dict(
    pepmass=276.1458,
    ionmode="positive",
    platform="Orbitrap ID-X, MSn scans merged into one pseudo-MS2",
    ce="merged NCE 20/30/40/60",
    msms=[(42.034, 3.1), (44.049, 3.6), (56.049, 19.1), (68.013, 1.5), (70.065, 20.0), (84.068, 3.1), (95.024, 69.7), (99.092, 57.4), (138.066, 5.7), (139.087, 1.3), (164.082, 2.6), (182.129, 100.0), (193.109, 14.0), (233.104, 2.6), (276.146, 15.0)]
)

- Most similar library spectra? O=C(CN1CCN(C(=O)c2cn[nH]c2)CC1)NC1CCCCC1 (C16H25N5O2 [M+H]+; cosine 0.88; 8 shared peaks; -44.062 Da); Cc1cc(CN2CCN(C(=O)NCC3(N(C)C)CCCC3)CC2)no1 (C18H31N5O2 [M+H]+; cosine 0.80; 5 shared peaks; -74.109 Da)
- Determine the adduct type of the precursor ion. [M+H]+
- Mass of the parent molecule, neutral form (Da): 275.1382
- Possible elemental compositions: C13H17N5O2 (+1.1 ppm), C10H21ClF3N3 (+3.3 ppm), C11H22N3O3P (-4.9 ppm); 7 CHNOPSFCl formulas within 5 ppm
- Empirical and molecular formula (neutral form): C13H17N5O2
- Precursor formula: C13H18N5O2+
- Which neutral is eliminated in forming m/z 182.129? C4H2N2O
- Tentative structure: Cc1cc(CN2CCN(C(=O)c3cn[nH]c3)CC2)no1
